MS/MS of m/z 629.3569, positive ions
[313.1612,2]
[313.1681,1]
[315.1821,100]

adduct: [2M+H]+
formula: C17H22N4O2
rdbe: 9
instrument: Bruker timsTOF Pro 2
collision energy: 20 eV
ccs: 236.5
